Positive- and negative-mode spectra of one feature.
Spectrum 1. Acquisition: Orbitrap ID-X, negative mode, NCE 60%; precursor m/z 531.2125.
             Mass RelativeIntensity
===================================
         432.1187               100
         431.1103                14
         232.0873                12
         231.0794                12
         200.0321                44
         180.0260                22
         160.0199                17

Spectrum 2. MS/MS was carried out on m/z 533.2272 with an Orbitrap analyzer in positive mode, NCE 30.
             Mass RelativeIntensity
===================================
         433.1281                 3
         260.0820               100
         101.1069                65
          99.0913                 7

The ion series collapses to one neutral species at 532.2198 from 531.2125 as [M-H]-; 532.2199 from 533.2272 as [M+H]+.
{"formula": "C29H27F3N6O", "fragments": "from the [M+H]+ precursor, 260.0820 C16H10N3O+, 101.1069 C5H13N2+, 99.0913 C5H11N2+", "class": "Benzenoids > Benzene and substituted derivatives > Anilides", "smiles": "Cc1ccc(C(=O)Nc2ccc(CN3CCN(C)CC3)c(C(F)(F)F)c2)cc1C#Cc1cnc2ccnn2c1"}
